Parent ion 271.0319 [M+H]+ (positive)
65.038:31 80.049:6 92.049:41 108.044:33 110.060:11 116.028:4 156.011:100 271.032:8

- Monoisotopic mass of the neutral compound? 270.0245
- Provide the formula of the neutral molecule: C9H10N4O2S2
- Which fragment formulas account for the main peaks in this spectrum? 156.011 C6H6NO2S+, 116.028 C3H6N3S+, 92.049 C6H6N+
- Which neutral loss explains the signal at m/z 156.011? C3H5N3S
- Write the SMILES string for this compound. Cc1nnc(NS(=O)(=O)c2ccc(N)cc2)s1
- Name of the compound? sulfamethizole
- MS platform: Orbitrap ID-X
- Which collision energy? merged NCE 20/30/60
